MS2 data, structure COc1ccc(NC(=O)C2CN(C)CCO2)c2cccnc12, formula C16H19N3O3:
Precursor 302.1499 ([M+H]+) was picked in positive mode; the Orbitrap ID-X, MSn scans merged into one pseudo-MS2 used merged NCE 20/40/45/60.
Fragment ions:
70.065:20[C4H8N+] 72.081:8[C4H10N+] 79.042:6[C5H5N+] 100.076:48[C5H10NO+] 117.057:6[C8H7N+] 130.053:9[C8H6N2+] 131.060:6[C8H7N2+] 145.052:8[C9H7NO+] 158.047:9[C9H6N2O+] 159.055:8[C9H7N2O+] 160.063:13[C9H8N2O+] 160.076:9[C10H10NO+] 175.087:6[C10H11N2O+] 186.043:17[C10H6N2O2+] 187.087:6[C11H11N2O+] 201.066:20[C11H9N2O2+] 203.082:16[C11H11N2O2+] 302.150:100[C16H20N3O3+]
